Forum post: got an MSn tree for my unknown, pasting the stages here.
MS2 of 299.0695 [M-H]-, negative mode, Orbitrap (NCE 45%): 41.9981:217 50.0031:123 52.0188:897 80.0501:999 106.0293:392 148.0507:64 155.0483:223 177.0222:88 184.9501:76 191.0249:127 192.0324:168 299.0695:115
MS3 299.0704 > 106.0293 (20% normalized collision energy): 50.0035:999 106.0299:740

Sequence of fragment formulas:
C15H12ClN4O- -(C9H8ClN3)-> C6H4NO-
- Molecular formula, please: C15H13ClN4O
- Report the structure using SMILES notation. N#CC1(CC(=O)Nc2ccn(-c3ccccc3Cl)n2)CC1
